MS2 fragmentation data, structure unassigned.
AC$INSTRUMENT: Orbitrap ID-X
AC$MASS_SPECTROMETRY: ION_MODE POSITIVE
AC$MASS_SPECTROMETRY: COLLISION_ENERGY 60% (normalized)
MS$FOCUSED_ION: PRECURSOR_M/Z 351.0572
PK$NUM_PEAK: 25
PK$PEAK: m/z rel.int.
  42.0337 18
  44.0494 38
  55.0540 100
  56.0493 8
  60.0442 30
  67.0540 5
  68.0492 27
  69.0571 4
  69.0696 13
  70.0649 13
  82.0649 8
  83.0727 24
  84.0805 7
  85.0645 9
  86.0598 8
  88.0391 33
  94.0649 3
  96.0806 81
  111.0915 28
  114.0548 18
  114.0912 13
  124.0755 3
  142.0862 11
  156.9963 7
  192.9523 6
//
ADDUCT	[M+H]+
PRECURSOR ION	C13H17ClFN2O4S+
FRAGMENTS	111.0915 C6H11N2+; 96.0806 C6H10N+; 88.0391 C3H6NO2+; 83.0727 C5H9N+; 68.0492 C4H6N+; 60.0442 C2H6NO+; 55.0540 C4H7+; 44.0494 C2H6N+
FORMULA	C13H16ClFN2O4S
RDBE	6
GROUPS	carboxylic acid, tertiary amine, sulfonamide, benzene ring, piperidine, aryl fluoride, aryl chloride
SMILES	O=C(O)CN1CCC(NS(=O)(=O)c2cc(F)cc(Cl)c2)CC1
